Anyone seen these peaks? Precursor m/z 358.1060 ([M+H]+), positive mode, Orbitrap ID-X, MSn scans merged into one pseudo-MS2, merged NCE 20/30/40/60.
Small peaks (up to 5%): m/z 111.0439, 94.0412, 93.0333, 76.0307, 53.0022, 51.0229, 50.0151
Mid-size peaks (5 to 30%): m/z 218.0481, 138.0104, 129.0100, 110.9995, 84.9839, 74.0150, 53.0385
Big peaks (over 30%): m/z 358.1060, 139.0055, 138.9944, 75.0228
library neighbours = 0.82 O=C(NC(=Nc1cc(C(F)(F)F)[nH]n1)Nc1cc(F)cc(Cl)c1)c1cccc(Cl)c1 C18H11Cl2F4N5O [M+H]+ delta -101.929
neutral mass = 357.0993
formula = C17H16ClN5O2
smiles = Cc1cc(NC(=O)c2ccccc2Cl)n(-c2nc(=O)c(C)c(C)[nH]2)n1
